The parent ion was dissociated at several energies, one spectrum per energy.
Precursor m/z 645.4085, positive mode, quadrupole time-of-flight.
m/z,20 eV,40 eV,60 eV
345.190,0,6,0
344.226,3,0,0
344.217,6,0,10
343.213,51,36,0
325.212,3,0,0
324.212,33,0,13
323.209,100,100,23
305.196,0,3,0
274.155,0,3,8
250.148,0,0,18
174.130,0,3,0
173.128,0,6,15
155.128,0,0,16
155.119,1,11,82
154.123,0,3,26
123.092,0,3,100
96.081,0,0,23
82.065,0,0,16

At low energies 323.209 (C16H27N4O3+) dominates the spectrum; 123.092 (C7H11N2+) does so at high energies.
Adduct	[2M+H]+
Fragments	323.209 C16H27N4O3+, 173.128 C8H17N2O2+, 155.119 C8H15N2O+, 123.092 C7H11N2+, 96.081 C6H10N+, 82.065 C5H8N+
Formula	C16H26N4O3
Smiles	CNC(=O)CC1(O)CCCN(C(=O)Cc2c(C)nn(C)c2C)C1
